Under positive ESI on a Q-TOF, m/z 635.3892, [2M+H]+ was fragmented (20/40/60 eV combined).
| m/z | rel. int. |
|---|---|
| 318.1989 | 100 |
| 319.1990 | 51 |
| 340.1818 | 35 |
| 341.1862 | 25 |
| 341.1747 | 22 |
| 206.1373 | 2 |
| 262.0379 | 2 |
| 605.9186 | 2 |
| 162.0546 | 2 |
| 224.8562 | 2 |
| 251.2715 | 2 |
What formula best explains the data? C18H24FN3O
